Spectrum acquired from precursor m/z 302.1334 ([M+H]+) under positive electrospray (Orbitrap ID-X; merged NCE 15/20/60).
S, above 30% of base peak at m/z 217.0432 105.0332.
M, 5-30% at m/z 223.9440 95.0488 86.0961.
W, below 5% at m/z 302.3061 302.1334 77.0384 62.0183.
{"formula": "C16H19N3OS", "smiles": "C(=O)(Nc1ncc(CN2CCCCC2)s1)c1ccccc1"}
